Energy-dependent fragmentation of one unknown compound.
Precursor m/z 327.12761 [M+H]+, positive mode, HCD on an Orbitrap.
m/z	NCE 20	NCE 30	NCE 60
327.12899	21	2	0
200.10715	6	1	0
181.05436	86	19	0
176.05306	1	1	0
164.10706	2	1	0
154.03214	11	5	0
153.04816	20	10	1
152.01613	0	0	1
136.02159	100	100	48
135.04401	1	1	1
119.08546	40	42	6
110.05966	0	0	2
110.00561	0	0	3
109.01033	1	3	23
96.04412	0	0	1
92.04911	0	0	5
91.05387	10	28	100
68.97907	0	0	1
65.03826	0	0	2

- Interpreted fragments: 181.05436 C7H9N4S+, 119.08546 C9H11+, 91.05387 C7H7+
- Which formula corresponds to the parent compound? C17H18N4OS
- Elucidated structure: CCC(C(=O)NCc1cn(-c2cccs2)nn1)c1ccccc1
